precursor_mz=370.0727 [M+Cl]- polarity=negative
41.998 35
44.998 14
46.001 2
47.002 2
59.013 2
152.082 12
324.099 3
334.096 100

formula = C16H18ClN3O3
precursor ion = C16H18Cl2N3O3-
fragments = 334.096 C16H17ClN3O3-; 44.998 CHO2-; 41.998 CNO-
smiles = c1(C)c(C(=O)NC(CC(=O)O)c2cccc(Cl)c2)c(C)nn1C
instrument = Orbitrap ID-X
collision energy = NCE 15/20/60 merged
